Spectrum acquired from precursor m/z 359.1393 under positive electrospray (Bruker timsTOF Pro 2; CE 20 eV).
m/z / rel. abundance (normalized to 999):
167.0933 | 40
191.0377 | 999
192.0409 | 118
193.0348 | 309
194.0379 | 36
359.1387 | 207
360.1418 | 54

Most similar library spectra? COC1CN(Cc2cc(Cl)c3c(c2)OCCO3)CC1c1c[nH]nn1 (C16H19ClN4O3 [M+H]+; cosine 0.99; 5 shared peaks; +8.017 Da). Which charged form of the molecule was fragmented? [M+H]+. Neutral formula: C17H19ClN6O. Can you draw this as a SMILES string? C(c1cnn(-c2ccc(Cl)cc2)c1)N1CC(OC)C(c2c[nH]nn2)C1.
